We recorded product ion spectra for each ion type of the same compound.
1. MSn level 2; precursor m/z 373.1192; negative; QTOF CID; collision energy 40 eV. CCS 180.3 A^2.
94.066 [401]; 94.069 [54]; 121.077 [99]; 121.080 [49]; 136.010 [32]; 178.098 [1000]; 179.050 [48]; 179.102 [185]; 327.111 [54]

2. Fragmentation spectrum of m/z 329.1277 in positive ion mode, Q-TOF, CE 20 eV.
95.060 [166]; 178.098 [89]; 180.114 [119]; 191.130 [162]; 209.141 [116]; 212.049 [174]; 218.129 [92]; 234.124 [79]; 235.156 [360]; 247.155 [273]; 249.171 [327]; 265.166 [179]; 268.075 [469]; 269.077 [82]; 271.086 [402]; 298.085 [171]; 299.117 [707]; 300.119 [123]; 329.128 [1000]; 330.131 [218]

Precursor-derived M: 328.1210 from 373.1192 as [M+HCOO]-; 328.1204 from 329.1277 as [M+H]+.
Proposed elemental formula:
C13H20N4O4S
Key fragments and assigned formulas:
from the [M+H]+ precursor, 299.117 C12H19N4O3S+, 298.085 C12H16N3O4S+, 271.086 C10H15N4O3S+, 268.075 C11H14N3O3S+, 212.049 C8H10N3O2S+
Structure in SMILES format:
CNC(=O)C1CN(S(=O)(=O)C2COC2)CC1c1cnn(C)c1
